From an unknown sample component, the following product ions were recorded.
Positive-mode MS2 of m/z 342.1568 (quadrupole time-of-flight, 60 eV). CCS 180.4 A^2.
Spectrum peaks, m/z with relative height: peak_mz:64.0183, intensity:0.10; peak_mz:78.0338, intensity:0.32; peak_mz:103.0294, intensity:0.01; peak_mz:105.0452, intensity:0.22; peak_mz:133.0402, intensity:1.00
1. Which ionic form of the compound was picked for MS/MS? [M+H]+
2. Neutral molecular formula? C17H19N5O3
3. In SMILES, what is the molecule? n1oc(C2CN(C(=O)c3ccc(C#N)n3C)CC(C)O2)nc1C1CC1
